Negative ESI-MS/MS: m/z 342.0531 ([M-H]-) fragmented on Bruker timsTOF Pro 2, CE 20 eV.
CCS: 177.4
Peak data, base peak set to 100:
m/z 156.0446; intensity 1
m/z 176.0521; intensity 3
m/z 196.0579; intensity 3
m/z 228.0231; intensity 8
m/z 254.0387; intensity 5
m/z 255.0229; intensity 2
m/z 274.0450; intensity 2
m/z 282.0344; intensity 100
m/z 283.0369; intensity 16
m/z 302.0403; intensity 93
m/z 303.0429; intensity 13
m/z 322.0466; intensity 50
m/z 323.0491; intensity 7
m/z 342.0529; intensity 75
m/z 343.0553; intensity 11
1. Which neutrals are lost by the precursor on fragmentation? FH (hydrogen fluoride) to 322.0466
2. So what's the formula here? C14H12F3N3O2S
3. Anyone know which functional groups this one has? amide, benzene ring, thiazole, trifluoromethyl
4. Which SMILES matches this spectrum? C(CC(F)(F)F)C(=O)Nc1ccc(C(=O)Nc2nccs2)cc1
